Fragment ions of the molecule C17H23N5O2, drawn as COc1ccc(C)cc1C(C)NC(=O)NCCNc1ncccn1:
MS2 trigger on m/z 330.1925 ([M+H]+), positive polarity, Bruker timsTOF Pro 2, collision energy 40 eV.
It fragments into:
data = [(91.055, 16, "C7H7+"), (93.070, 2, "C7H9+"), (103.055, 3, "C8H7+"), (117.070, 13, "C9H9+"), (119.086, 36, "C9H11+"), (122.072, 51, "C6H8N3+"), (134.073, 16), (149.097, 100, "C10H13O+"), (165.078, 21, "C7H9N4O+")]
CCS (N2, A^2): 182.3
